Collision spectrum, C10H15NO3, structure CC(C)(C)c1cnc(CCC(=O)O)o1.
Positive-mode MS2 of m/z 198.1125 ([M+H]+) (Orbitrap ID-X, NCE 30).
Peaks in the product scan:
<mz_array>79.0542 81.0698 98.0964 100.0392 134.0964 162.0913 180.1019 198.1124</mz_array>
<intensity_array>0.08 1.00 0.11 0.29 0.09 0.13 0.45 0.15</intensity_array>
<ann>"" "" "C6H12N+" "" "C9H12N+" "C10H12NO+" "C10H14NO2+" "C10H16NO3+"</ann>
